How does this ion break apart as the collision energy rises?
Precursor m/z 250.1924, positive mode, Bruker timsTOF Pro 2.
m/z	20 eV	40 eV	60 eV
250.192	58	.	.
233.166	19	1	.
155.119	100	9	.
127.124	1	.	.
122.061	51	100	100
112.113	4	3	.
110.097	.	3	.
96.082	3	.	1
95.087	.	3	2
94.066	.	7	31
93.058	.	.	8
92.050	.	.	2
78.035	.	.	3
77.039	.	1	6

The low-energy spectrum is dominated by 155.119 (C8H15N2O+), the high-energy spectrum by 122.061 (C7H8NO+).
{"adduct": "[M+H]+", "fragments": "233.166 C14H21N2O+; 155.119 C8H15N2O+; 122.061 C7H8NO+; 94.066 C6H8N+", "formula": "C14H23N3O", "smiles": "C(N)C1C(C)CCCN1C(=O)c1ccc(C)n1C", "name": "1-[1-(1,5-dimethyl-1H-pyrrole-2-carbonyl)-3-methylpiperidin-2-yl]methanamine"}
